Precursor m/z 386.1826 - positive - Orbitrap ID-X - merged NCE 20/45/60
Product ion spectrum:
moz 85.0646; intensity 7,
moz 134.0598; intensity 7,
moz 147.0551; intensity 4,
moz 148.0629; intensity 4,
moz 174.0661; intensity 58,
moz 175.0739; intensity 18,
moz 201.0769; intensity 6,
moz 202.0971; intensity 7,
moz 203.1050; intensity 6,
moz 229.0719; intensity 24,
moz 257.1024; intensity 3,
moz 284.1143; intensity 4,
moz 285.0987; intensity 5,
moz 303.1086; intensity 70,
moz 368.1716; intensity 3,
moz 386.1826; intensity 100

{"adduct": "[M+H]+", "formula": "C19H23N5O4", "smiles": "CCOc1ccc(N2CCn3c2nnc(C(=O)NCC2CCCO2)c3=O)cc1"}
